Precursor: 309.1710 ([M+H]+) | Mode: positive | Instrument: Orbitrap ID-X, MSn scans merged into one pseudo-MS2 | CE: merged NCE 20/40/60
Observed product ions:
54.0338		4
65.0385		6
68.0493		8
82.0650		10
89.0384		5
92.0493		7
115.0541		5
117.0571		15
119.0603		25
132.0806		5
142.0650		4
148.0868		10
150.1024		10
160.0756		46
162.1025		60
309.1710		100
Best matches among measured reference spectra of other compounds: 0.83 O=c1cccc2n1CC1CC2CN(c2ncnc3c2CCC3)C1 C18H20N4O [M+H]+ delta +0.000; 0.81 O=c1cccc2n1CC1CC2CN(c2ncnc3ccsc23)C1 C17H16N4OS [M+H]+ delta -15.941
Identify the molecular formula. C18H20N4O
Elemental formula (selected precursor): C18H21N4O+
Write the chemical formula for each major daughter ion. 162.1025 C9H12N3+, 160.0756 C10H10NO+, 119.0603 C7H7N2+
Identify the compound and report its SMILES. O=c1cccc2n1CC1CC2CN(c2ccnc(C3CC3)n2)C1
